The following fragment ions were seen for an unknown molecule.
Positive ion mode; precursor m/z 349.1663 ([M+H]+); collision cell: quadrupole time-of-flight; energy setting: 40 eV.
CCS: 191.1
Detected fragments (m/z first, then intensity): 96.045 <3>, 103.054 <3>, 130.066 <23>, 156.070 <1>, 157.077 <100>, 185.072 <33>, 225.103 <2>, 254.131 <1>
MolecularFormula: C20H20N4O2. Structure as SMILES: c1cncc(OC2CCN(Cc3ccc(Oc4cnccn4)cc3)C2)c1.
